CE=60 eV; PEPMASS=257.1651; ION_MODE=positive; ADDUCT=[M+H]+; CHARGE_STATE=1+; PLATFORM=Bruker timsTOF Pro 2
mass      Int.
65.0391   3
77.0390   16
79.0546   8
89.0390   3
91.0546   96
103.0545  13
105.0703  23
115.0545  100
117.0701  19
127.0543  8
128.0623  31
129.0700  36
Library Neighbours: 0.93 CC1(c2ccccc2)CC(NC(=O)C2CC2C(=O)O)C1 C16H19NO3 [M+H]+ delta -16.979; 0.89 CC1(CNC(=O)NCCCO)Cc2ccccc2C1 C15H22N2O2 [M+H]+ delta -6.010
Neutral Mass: 256.1576
Formula: C16H20N2O
Precursor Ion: C16H21N2O+
Diagnostic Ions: 77.0390 = phenyl
Rdbe: 8
Groups: secondary amine, benzene ring
Name: 3-methyl-N-[(3-methyl-1,2-oxazol-5-yl)methyl]-3-phenylcyclobutan-1-amine
Smiles: Cc1cc(CNC2CC(C)(c3ccccc3)C2)on1
